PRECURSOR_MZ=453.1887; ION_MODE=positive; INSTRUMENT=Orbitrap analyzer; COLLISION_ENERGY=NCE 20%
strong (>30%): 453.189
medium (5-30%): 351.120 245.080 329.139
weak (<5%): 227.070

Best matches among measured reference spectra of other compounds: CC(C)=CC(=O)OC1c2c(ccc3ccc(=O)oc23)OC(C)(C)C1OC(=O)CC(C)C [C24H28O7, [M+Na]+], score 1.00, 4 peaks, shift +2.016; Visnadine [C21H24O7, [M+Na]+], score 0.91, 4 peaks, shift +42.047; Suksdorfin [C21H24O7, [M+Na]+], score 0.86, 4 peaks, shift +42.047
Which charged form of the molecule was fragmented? [M+Na]+
Formulas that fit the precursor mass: C21H30F3N2O2P (-0.5 ppm), C24H30O7 (+0.8 ppm), C13H26F4N10S (-0.9 ppm), C15H27ClF4N8 (+2.7 ppm), C18H32ClN6O2P (-4.2 ppm); 72 CHNOPSFCl formulas within 5 ppm
Molecular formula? C24H30O7
Biosynthetic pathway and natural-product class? Shikimates and Phenylpropanoids; Coumarins
Which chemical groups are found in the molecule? ester; benzene ring
Report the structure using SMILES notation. CC(C)CC(=O)OC1c2c(ccc3ccc(=O)oc23)OC(C)(C)C1OC(=O)CC(C)C
Known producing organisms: Glehnia littoralis
